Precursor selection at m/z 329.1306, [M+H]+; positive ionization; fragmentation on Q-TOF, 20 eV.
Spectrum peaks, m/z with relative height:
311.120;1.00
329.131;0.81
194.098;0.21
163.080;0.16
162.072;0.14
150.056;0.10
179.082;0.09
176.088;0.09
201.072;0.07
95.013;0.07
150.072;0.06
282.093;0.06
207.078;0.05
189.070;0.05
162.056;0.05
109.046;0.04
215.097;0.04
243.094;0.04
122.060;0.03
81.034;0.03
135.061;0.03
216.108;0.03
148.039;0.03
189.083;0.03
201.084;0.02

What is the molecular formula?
C18H17FN2O3
What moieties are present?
alcohol, tertiary amine, benzene ring, pyrrolidine, furan, aryl fluoride
Please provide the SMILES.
OC1CC(c2ccc(F)cc2)N(Cc2cc(-c3ccco3)on2)C1
